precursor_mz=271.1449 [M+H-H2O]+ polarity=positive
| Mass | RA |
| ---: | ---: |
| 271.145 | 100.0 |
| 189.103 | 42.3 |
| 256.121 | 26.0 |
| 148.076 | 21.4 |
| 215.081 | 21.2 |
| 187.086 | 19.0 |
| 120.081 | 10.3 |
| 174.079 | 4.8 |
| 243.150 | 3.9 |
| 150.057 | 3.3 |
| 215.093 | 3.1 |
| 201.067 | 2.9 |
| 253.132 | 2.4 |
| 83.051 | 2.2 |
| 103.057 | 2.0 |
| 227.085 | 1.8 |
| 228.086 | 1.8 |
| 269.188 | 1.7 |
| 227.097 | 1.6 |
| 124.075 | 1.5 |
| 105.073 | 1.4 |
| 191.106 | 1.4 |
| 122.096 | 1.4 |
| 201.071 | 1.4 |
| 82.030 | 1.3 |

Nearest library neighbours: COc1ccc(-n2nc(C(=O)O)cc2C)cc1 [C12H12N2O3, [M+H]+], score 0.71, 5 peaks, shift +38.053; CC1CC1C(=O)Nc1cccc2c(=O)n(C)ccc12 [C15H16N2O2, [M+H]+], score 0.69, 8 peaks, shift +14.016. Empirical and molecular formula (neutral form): C16H20N2O3. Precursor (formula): C16H19N2O2+. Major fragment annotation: 256.121 C15H16N2O2+; 215.081 C12H11N2O2+; 189.103 C11H13N2O+; 187.086 C11H11N2O+; 148.076 C9H10NO+. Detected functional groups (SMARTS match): amide, alcohol, benzene ring. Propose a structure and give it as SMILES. Cc1ccc(NC(=O)c2cc(CCC(C)O)on2)c(C)c1. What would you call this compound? N-(2,4-dimethylphenyl)-5-(3-hydroxybutyl)-1,2-oxazole-3-carboxamide. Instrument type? Bruker timsTOF Pro 2. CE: 20 eV. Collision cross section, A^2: 163.1.
